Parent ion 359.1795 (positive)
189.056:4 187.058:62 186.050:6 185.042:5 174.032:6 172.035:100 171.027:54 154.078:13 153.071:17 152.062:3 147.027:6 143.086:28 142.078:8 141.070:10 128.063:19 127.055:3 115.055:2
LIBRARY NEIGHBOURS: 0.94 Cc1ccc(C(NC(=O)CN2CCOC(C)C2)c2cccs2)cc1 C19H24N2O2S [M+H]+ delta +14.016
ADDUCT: [M+H]+
FORMULA: C20H26N2O2S
PRECURSOR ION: C20H27N2O2S+
SMILES: Cc1ccc(C(NC(=O)CN2CCOCC2(C)C)c2cccs2)cc1
INSTRUMENT: Bruker timsTOF Pro 2
COLLISION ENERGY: 60 eV
CCS: 192.9
